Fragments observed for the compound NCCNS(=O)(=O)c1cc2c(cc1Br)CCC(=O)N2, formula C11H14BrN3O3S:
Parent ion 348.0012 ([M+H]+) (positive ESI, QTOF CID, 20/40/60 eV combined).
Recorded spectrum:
m/z=223.9712 | rel=100 | annotation=C9H7BrNO+; m/z=330.9751 | rel=82 | annotation=C11H12BrN2O3S+; m/z=348.0006 | rel=81 | annotation=C11H15BrN3O3S+; m/z=195.9760 | rel=45 | annotation=C8H7BrN+; m/z=117.0575 | rel=27 | annotation=C8H7N+; m/z=181.9600 | rel=10 | annotation=C7H5BrN+; m/z=271.9386 | rel=6 | annotation=C9H7BrNO2S+; m/z=90.0465 | rel=6; m/z=287.9338 | rel=5 | annotation=C9H7BrNO3S+; m/z=331.9741 | rel=5 | annotation=C10H11BrN3O3S+; m/z=76.0301 | rel=4; m/z=146.0617 | rel=4 | annotation=C9H8NO+; m/z=267.0141 | rel=4; m/z=287.9269 | rel=3
